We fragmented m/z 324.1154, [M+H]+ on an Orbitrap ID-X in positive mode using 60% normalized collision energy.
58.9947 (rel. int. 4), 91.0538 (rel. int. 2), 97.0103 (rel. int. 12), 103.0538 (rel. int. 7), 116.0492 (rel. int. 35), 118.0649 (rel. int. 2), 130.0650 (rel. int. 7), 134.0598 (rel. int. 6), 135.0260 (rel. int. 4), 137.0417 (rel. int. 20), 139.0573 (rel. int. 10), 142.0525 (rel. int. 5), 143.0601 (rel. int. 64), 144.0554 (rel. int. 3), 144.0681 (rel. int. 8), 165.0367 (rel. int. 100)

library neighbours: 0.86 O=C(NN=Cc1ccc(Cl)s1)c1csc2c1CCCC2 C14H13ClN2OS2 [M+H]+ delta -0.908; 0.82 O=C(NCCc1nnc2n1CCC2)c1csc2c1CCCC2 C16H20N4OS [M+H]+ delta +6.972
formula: C18H17N3OS
fragments: 165.0367 C9H9OS+, 143.0601 C9H7N2+, 116.0492 C8H6N+
diagnostic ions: 130.0650 = indolylmethyl (quinolinium)
rdbe: 12
smiles: O=C(NN=Cc1c[nH]c2ccccc12)c1csc2c1CCCC2
